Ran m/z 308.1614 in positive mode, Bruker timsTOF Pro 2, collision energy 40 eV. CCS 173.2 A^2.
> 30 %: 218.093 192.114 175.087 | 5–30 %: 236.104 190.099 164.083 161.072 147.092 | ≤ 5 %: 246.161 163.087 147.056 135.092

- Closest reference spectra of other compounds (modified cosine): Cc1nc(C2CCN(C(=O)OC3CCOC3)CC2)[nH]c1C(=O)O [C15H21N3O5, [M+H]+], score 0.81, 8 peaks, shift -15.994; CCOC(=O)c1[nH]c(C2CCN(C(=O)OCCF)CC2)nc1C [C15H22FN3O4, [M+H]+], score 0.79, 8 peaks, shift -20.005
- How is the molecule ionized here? [M+H]+
- From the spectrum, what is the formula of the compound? C15H21N3O4
- Anyone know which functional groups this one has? carboxylic acid; carbamate; piperidine; imidazole
- SMILES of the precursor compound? Cc1nc(C2CCN(C(=O)OCC3CC3)CC2)[nH]c1C(=O)O
